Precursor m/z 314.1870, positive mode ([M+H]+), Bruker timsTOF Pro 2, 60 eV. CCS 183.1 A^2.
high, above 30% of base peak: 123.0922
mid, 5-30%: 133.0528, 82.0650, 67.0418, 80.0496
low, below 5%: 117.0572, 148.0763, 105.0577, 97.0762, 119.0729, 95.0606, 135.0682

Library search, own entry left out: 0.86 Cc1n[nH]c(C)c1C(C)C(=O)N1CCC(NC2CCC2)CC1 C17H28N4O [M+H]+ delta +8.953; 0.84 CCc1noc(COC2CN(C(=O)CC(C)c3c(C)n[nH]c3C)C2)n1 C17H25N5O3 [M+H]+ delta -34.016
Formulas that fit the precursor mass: C13H26F3N3S (-0.7 ppm), C18H23N3O2 (+2.2 ppm), C13H23F4N3O (+6.4 ppm); 25 CHNOPSFCl formulas within 10 ppm
Composition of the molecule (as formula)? C18H23N3O2
Which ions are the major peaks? 133.0528 C8H7NO+, 123.0922 C7H11N2+, 82.0650 C5H8N+, 80.0496 C5H6N+, 67.0418 C4H5N+
Functional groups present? amide; methoxy; benzene ring; pyrazole
Suggested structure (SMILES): COc1ccc2c(c1)CCN2C(=O)CC(C)c1c(C)n[nH]c1C
